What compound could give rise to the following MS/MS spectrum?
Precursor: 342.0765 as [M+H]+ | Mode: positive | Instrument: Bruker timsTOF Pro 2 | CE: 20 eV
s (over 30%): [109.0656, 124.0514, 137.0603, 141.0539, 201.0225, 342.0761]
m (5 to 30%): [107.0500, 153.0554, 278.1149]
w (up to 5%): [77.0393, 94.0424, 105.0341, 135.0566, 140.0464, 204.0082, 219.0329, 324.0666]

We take [M+H]+, so the intact neutral weighs 342.0765 - 1.0073 = 341.0692 Da.
Q: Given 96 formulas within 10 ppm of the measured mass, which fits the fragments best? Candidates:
C10H16FN3O7S -0.2 ppm, 100%
C14H11N7O2S -0.8 ppm, 100%
C11H20NO7PS -1.7 ppm, 100%
C13H15N3O6S +3.1 ppm, 100%
C11H17F2N3O3S2 +3.8 ppm, 100%
While C13H15N3O6S and C14H11N7O2S explain an equal share of the peaks, the assignment goes to C13H15N3O6S (+3.1 ppm, RDBE 8).
Formulas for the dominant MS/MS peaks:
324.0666 C13H14N3O5S+, loss of water (H2O)
201.0225 C8H9O4S+, loss of C5H7N3O2
137.0603 C8H9O2+, loss of C5H7N3O4S
124.0514 C5H6N3O+, loss of C8H10O5S
109.0656 C7H9O+, loss of C6H7N3O5S
107.0500 C7H7O+, loss of C6H9N3O5S
105.0341 C7H5O+, loss of C6H11N3O5S
77.0393 C6H5+, loss of C7H11N3O6S; phenyl
Each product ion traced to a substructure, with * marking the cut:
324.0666 *C(=O)c1cc(NS(=O)(=O)c2cc(OC)ccc2OC)nn1C
201.0225 *S(=O)(=O)c1cc(OC)ccc1OC
137.0603 *c1cc(OC)ccc1OC
124.0514 *Nc1cc(C(*)=O)n(C)n1
Annotated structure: 3-(2,5-dimethoxybenzenesulfonamido)-1-methyl-1H-pyrazole-5-carboxylic acid (C13H15N3O6S), COc1ccc(OC)c(S(=O)(=O)Nc2cc(C(=O)O)n(C)n2)c1
